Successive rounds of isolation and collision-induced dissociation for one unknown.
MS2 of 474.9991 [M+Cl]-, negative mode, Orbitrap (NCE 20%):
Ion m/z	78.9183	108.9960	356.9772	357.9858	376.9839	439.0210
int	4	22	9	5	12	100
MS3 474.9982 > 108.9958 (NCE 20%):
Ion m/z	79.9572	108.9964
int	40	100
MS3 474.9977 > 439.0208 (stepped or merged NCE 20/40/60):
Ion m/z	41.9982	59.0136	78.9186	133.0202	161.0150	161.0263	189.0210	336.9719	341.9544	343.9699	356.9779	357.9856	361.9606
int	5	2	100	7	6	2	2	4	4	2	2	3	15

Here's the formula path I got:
C17H15BrClF2N4O3- -(ClH)-> C17H14BrF2N4O3-
Q: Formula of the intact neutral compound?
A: C17H15BrF2N4O3
Q: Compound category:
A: Benzoic acids and derivatives
Q: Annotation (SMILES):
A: Cn1cnc2c(F)c(Nc3ccc(Br)cc3F)c(C(=O)NOCCO)cc21
Q: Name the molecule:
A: Binimetinib
